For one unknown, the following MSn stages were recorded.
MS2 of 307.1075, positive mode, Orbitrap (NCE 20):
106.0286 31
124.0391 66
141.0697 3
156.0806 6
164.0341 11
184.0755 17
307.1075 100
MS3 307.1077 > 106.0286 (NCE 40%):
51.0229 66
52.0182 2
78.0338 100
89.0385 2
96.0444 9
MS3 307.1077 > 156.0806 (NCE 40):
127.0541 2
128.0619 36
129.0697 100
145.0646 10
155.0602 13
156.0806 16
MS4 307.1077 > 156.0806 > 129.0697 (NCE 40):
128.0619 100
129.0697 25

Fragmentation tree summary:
C18H15N2O3+ -(C12H11NO2)-> C6H4NO+
C18H15N2O3+ -(C7H5NO3)-> C11H10N+ -(CHN)-> C10H9+
1. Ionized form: [M+H]+
2. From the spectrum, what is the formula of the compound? C18H14N2O3
3. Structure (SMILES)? c1cccc2cc(NC(=O)COC(=O)c3cccnc3)ccc12
